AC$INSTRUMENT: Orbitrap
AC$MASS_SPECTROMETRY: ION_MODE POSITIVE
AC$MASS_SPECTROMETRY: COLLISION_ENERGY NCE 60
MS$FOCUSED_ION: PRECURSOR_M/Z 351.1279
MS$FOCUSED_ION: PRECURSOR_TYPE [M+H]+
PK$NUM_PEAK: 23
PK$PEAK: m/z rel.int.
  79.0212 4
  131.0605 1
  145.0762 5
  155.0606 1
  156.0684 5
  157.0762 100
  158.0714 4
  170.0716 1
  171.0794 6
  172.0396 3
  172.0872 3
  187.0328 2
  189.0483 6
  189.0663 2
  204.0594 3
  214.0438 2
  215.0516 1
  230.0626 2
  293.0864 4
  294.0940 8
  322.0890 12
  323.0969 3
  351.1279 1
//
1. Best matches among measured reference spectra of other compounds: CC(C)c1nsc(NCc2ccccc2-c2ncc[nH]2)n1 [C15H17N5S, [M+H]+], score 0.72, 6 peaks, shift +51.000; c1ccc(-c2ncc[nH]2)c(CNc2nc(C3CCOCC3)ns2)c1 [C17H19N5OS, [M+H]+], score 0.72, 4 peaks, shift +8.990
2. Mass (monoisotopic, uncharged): 350.1201
3. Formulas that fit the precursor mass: C19H18N4OS (+1.4 ppm), C11H19F5N4OS (+1.9 ppm), C8H21ClF2N8OS (-2.7 ppm), C11H22F3N2O5P (-3.5 ppm); 44 CHNOPSFCl formulas within 5 ppm
4. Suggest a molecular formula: C19H18N4OS
5. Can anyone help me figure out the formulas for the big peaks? 322.0890 C17H14N4OS+; 293.0864 C16H13N4S+; 189.0483 C10H9N2S+
6. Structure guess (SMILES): CCOc1ccc(Nc2nc(-c3c(C)nc4ccccn34)cs2)cc1
